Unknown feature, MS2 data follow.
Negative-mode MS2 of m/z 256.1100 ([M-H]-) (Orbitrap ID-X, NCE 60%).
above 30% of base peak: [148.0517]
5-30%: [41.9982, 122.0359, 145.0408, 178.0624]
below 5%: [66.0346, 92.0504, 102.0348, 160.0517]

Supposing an [M-H]- ion, M works out to 256.1100 + 1.0073 = 257.1173 Da.
Only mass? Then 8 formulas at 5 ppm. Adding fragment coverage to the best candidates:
C11H16FN3O3 -1.1 ppm, 94%
C6H17ClFN7O +2.2 ppm, 86%
C14H15N3O2 +3.3 ppm, 100%
Since C14H15N3O2 explains more fragment intensity than any rival, it was chosen (+3.3 ppm, RDBE 9).
Annotated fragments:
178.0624 C8H8N3O2-, loss of benzene (C6H6)
160.0517 C8H6N3O-, loss of C6H8O
148.0517 C7H6N3O-, loss of C7H8O
145.0408 C8H5N2O-, loss of C6H9NO
122.0359 C5H4N3O-, loss of C9H10O
41.9982 CNO-, loss of C13H14N2O; cyanate
The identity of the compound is O=C(Nc1cc(C2CCCO2)n[nH]1)c1ccccc1, formula C14H15N3O2.
